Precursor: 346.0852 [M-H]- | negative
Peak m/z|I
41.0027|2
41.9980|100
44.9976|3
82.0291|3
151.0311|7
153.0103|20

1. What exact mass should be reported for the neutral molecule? 347.0924
2. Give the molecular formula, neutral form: C18H18ClNO4
3. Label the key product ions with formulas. 44.9976 CHO2-, 41.9980 CNO-
4. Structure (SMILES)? O=C(O)CC(CNC(=O)OCc1ccccc1)c1ccc(Cl)cc1
5. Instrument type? Orbitrap ID-X
6. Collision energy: NCE 60%
